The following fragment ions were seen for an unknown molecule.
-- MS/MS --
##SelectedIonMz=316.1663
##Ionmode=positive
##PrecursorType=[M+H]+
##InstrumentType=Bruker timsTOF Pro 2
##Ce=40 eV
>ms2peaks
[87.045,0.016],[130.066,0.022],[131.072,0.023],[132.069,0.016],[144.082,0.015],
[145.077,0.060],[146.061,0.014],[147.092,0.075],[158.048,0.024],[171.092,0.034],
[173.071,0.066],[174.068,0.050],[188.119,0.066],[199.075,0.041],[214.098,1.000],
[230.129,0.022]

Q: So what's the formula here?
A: C17H21N3O3
Q: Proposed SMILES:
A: Cc1cc(NC(=O)CC2OCCCO2)n(-c2ccccc2C)n1
